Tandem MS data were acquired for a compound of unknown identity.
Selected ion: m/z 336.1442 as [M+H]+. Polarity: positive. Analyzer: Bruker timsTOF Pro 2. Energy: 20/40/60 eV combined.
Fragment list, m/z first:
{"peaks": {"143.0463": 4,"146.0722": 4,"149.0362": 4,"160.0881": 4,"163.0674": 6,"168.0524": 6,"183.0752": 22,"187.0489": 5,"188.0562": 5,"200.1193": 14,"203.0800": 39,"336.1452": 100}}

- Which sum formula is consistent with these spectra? C16H16F3N5
- Which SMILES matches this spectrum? Cc1ccc(C#N)c(N2CCCC(c3ncc(C(F)(F)F)[nH]3)C2)n1
